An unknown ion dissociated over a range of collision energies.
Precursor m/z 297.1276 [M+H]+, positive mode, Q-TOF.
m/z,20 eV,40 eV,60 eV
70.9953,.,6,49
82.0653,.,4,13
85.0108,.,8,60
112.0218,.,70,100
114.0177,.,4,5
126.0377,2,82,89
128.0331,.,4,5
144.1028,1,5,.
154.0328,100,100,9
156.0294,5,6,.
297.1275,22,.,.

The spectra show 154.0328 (C7H8NOS+) as the strongest signal at low energy, with 112.0218 (C5H6NS+) taking its place at high energy.
Fragments: 154.0328 C7H8NOS+, 126.0377 C6H8NS+, 112.0218 C5H6NS+, 82.0653 C5H8N+
Formula: C14H20N2O3S
Smiles: Cc1nc(CCC(=O)N2CCC(CC(=O)O)CC2)cs1
Name: 2-{1-[3-(2-methyl-1,3-thiazol-4-yl)propanoyl]piperidin-4-yl}acetic acid
